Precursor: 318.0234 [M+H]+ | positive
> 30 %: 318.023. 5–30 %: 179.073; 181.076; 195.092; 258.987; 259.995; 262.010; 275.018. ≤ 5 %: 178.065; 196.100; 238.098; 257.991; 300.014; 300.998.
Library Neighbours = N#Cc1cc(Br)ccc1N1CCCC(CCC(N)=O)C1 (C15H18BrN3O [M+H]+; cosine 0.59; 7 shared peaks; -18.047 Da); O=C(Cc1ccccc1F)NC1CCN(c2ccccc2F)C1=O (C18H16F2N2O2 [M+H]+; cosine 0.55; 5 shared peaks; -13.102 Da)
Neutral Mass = 317.0164
Formula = C14H12BrN3O
Fragments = 259.995 C12H9BrN2+; 195.092 C13H11N2+; 179.073 C13H9N+
Rdbe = 10
Smiles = C1Cc2cc(-c3cc(Br)cnc3N)ccc2C(=O)N1
Instrument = Orbitrap ID-X
Collision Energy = merged NCE 20/60
